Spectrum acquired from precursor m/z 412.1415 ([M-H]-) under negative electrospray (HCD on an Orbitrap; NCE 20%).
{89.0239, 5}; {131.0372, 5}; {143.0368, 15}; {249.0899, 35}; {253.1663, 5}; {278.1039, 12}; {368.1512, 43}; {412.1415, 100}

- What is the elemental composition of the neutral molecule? C23H19N5O3
- What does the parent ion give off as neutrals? CO2 (carbon dioxide) to 368.1512
- What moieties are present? carboxylic acid, amide, benzene ring, pyridine
- Structure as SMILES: O=C(O)c1ccc(Cn2cc(-c3ccc(C(=O)NCc4cccnc4)cc3)nn2)cc1
- Best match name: 4-((4-(4-((Pyridin-3-ylmethyl)carbamoyl)phenyl)-1H-1,2,3-triazol-1-yl)methyl)benzoic acid
